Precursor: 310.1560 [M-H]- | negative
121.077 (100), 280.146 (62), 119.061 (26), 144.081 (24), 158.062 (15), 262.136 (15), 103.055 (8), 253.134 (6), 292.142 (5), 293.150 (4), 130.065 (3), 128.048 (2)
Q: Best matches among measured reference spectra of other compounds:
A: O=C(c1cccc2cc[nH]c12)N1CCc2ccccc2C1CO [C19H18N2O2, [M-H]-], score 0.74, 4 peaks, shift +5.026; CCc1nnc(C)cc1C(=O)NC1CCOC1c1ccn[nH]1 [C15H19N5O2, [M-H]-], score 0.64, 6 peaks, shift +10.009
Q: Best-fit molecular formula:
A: C18H21N3O2
Q: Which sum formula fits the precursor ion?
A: C18H20N3O2-
Q: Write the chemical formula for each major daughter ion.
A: 280.146 C17H18N3O-; 121.077 C7H9N2-; 119.061 C7H7N2-
Q: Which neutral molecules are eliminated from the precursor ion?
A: CH2O (formaldehyde) to 280.146
Q: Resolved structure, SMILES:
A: O=C(c1[nH]nc2c1CCCC2)N1CCc2ccccc2C1CO
Q: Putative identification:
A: [2-(4,5,6,7-tetrahydro-2H-indazole-3-carbonyl)-1,2,3,4-tetrahydroisoquinolin-1-yl]methanol
Q: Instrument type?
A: Bruker timsTOF Pro 2
Q: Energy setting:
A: 40 eV
Q: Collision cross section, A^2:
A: 190.3
